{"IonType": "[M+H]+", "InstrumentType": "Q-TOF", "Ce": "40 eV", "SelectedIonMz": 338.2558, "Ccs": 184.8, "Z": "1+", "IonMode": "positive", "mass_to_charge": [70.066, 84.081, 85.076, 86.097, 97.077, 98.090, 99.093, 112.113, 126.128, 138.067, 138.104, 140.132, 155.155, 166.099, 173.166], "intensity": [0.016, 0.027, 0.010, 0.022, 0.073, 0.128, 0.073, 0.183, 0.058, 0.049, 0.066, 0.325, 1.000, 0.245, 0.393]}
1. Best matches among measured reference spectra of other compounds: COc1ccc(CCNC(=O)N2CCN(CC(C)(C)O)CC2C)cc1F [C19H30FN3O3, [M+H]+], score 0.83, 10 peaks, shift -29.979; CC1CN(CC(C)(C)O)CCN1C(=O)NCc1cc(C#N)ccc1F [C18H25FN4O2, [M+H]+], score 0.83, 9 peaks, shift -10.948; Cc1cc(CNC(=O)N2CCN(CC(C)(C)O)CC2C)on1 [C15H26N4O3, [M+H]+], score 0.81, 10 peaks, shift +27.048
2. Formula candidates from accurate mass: C17H31N5O2 (+2.2 ppm), C15H36N3O3P (-2.7 ppm), C15H30F3N5 (+9.5 ppm), C22H31N3 (-9.7 ppm); 10 CHNOPSFCl formulas within 10 ppm
3. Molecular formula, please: C17H31N5O2
4. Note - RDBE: 5
5. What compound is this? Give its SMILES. c1(C)nn(CC)c(C)c1NC(=O)N1CCN(CC(C)(C)O)CC1C
